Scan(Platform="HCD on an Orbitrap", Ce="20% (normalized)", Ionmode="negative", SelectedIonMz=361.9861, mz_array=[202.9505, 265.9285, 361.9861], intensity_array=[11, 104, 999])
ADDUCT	[M-H]-
NEUTRAL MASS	362.9940
PRECURSOR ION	C13H14BrFNO3S-
FORMULA	C13H15BrFNO3S
RDBE	6
GROUPS	amide; sulfonamide; benzene ring; aryl fluoride; aryl bromide
SMILES	Cc1cc(S(=O)(=O)NC(=O)C2CC2(C)C)cc(Br)c1F
